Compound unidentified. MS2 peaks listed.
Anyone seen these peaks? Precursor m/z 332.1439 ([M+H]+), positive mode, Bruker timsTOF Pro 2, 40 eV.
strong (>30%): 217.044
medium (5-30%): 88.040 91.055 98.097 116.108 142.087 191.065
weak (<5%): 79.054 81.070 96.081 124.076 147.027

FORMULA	C17H21N3O2S
SMILES	O=C(Nc1ncc(Cc2ccccc2)s1)N1CCCC(CO)C1
